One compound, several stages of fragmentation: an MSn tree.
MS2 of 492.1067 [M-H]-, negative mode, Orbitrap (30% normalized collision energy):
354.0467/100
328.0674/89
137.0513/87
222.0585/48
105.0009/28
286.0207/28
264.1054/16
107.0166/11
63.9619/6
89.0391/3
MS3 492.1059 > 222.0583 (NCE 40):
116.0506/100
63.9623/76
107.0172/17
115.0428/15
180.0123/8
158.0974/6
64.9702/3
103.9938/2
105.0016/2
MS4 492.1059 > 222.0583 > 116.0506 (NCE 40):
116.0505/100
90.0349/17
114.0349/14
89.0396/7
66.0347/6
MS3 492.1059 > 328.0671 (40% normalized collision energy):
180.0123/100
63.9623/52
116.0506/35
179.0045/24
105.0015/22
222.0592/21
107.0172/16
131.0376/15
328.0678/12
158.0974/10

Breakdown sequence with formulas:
C22H23FN3O5S2- -(C11H11FN2O3S)-> C11H12NO2S-
{"formula": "C22H24FN3O5S2", "smiles": "CCCS(=O)(=O)c1c(S(=O)(=O)CCC)c2ccccn2c1C(=O)NN=Cc1cccc(F)c1"}
